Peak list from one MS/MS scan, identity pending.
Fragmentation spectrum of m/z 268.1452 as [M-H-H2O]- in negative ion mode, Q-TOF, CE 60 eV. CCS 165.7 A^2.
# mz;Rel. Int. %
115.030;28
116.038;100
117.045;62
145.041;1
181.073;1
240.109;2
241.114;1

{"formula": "C16H21N3O2", "smiles": "O=C(O)C1CCCN(c2cc(C3CC3)nc(C3CC3)n2)C1", "name": "(3R)-1-(2,6-dicyclopropylpyrimidin-4-yl)piperidine-3-carboxylic acid"}
